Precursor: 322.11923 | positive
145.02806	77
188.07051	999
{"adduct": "[M+H]+", "candidate_formulas": "C10H17ClFN7O2 (+1.0 ppm), C15H16FN3O4 (-1.7 ppm), C18H15N3O3 (+1.9 ppm), C8H22ClFN5O3P (-4.1 ppm); 24 CHNOPSFCl formulas within 5 ppm", "formula": "C18H15N3O3", "groups": "amide; benzene ring; furan; pyrazole", "smiles": "O=C(NCCn1cc(-c2ccco2)cn1)c1cc2ccccc2o1", "instrument": "Orbitrap ID-X", "collision_energy": "NCE 30%"}
